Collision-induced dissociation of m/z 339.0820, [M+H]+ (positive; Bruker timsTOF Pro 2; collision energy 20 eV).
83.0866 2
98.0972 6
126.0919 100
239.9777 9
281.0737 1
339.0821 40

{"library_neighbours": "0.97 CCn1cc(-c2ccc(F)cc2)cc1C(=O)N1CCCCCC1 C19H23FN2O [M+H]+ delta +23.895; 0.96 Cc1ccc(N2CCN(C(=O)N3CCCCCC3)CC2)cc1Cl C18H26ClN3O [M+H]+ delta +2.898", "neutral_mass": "338.0742", "formula": "C14H19BrN4O", "fragments": "239.9777 C8H7BrN3O+; 126.0919 C7H12NO+; 98.0972 C6H12N+", "rdbe": "7", "groups": "urea, piperidine, pyrimidine, aryl bromide", "smiles": "c1(C2CN(C(=O)N3CCCCC3C)C2)ncc(Br)cn1"}
